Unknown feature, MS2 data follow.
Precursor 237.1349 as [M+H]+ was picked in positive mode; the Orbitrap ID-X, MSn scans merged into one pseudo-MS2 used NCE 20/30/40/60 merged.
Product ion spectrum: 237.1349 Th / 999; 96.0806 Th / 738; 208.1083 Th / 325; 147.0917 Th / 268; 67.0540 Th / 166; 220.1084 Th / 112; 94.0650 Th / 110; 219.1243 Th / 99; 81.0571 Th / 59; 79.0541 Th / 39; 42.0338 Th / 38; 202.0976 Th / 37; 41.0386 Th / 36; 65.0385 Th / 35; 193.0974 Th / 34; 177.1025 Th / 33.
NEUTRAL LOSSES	H3N (ammonia) to 220.1084
FORMULA	C11H16N4O2
SMILES	NC(=O)c1cc2n(n1)CC1(CCNCC1)OC2
